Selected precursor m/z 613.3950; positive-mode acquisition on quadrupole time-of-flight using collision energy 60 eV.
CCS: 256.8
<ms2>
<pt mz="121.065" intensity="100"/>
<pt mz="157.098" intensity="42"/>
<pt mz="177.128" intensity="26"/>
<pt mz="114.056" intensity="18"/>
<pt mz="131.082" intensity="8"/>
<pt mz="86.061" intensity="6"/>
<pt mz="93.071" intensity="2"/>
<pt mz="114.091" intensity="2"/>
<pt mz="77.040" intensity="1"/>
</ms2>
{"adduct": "[2M+H]+", "neutral_mass": "306.1943", "formula": "C17H26N2O3", "precursor_ion": "C34H53N4O6+", "fragments": "177.128 C12H17O+; 157.098 C7H13N2O2+; 121.065 C8H9O+", "name": "N-{1-[4-(2-methylpropoxy)phenyl]ethyl}-1,2-oxazinane-2-carboxamide", "smiles": "c1cc(OCC(C)C)ccc1C(C)NC(=O)N1CCCCO1"}
